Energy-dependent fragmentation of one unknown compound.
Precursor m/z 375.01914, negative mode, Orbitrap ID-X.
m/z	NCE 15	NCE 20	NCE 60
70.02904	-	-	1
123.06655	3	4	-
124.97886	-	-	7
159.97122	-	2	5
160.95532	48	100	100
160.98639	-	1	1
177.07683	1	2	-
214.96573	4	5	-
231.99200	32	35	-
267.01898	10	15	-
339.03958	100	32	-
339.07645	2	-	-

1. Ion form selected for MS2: [M+Cl]-
2. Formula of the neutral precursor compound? C14H14Cl2N4O2
3. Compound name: 2-(2,5-dichlorophenoxy)-N'-[(E)-(1-methyl-1H-pyrazol-5-yl)methylidene]propanehydrazide
4. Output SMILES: CC(Oc1cc(Cl)ccc1Cl)C(=O)NN=Cc1ccnn1C
